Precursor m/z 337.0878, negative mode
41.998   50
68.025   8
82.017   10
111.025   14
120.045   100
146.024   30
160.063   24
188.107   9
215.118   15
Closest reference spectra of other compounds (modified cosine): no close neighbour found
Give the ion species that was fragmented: [M+Cl]-
What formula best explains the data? C15H15FN4O2
Structure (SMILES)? O=C(COc1ccc(F)cc1)NC1CN(c2cnccn2)C1
Instrument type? Orbitrap ID-X
Which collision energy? 60% (normalized)
